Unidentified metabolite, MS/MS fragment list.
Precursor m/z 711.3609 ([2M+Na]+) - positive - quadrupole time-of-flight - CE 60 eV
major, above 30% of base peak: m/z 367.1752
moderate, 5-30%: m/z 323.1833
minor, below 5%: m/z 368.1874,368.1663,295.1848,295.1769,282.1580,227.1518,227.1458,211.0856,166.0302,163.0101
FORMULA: C18H24N4O3
NAME: 3-[2-(4-benzyl-2-methyl-1,4-diazepan-1-yl)-2-oxoethyl]-5-methyl-2,3-dihydro-1,3,4-oxadiazol-2-one
SMILES: CC1CN(Cc2ccccc2)CCCN1C(=O)Cn1nc(C)oc1=O
